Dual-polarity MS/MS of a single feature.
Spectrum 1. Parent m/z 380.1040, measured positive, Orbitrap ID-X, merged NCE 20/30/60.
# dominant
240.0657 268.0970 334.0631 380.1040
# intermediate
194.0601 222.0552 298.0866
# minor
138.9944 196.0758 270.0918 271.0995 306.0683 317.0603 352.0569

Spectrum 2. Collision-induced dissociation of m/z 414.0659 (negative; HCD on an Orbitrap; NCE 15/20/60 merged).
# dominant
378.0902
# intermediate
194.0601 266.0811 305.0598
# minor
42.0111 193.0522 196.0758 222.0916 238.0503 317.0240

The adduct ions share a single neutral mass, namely 379.0967 from 380.1040 as [M+H]+, 379.0965 from 414.0659 as [M+Cl]-.
Q: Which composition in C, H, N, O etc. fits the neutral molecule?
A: C22H18ClNO3
Q: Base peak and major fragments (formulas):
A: from the [M+H]+ precursor, 334.0631 C20H13ClNO2+, 298.0866 C20H12NO2+, 268.0970 C16H14NO3+, 240.0657 C14H10NO3+, 222.0552 C14H8NO2+
Q: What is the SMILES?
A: CCOC(=O)C1=C(C)NC2=C(C(=O)c3ccccc32)C1c1cccc(Cl)c1
